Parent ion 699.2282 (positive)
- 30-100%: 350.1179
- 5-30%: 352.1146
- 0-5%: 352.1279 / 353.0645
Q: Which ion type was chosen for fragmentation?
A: [2M+H]+
Q: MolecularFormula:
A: C16H19N3O4S
Q: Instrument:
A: Bruker timsTOF Pro 2
Q: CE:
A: 40 eV
Q: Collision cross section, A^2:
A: 247.9
